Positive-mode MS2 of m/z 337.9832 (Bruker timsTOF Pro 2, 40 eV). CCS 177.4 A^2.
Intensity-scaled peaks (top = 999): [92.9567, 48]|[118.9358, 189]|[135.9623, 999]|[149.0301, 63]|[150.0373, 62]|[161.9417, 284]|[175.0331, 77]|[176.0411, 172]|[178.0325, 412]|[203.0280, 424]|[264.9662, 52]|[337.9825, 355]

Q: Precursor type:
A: [M+H]+
Q: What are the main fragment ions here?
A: 203.0280 C10H7N2OS+; 176.0411 C9H8N2S+; 175.0331 C9H7N2S+; 161.9417 C4HClNO2S+; 135.9623 C3H3ClNOS+; 118.9358 C3ClOS+
Q: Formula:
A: C13H8ClN3O2S2
Q: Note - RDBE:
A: 11
Q: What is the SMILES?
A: O=C(Nc1ccc(-c2nccs2)cc1)c1snc(O)c1Cl
